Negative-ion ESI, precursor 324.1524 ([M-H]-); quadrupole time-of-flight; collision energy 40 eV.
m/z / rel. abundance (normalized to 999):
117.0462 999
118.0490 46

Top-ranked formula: C19H20FN3O
Annotated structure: CC(C)(C(=O)NCCn1cnc2ccccc21)c1ccc(F)cc1
Name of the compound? N-[2-(1H-1,3-benzodiazol-1-yl)ethyl]-2-(4-fluorophenyl)-2-methylpropanamide
